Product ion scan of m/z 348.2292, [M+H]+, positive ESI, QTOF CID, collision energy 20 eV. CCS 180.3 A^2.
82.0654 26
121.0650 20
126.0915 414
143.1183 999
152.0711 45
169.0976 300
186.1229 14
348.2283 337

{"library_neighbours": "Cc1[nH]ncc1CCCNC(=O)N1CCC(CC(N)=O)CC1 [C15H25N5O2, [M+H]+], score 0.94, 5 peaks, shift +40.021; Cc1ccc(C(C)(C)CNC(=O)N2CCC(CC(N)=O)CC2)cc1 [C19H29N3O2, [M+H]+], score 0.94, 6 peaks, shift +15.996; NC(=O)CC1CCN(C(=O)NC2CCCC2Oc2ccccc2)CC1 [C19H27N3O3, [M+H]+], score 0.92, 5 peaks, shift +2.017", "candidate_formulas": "C18H34ClNO3 (-2.3 ppm), C19H29N3O3 (+3.0 ppm), C19H32ClF2N (+8.0 ppm), C16H30F5NO (-8.2 ppm); 19 CHNOPSFCl formulas within 10 ppm", "formula": "C19H29N3O3", "fragments": "169.0976 C8H13N2O2+; 152.0711 C8H10NO2+; 143.1183 C7H15N2O+; 126.0915 C7H12NO+", "smiles": "COc1ccc(CCC(C)NC(=O)N2CCC(CC(N)=O)CC2)cc1"}
